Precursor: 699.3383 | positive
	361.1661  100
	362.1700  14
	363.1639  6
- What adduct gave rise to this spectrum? [2M+Na]+
- exact_mass_neutral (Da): 338.1761
- Which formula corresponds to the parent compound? C18H27ClN2O2
- Instrument: Bruker timsTOF Pro 2
- Collision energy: 40 eV
- Collision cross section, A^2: 258.9
